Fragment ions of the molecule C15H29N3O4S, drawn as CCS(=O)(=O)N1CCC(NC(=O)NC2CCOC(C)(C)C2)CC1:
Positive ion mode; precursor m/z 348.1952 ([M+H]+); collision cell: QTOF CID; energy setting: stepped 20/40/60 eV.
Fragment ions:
84.082 <33%> <C5H10N+>
95.087 <24%> <C7H11+>
122.028 <28%> <C3H8NO2S+>
176.075 <79%> <C7H14NO2S+>
193.101 <100%>
219.081 <76%> <C8H15N2O3S+>
236.107 <94%> <C8H18N3O3S+>
348.196 <37%> <C15H30N3O4S+>
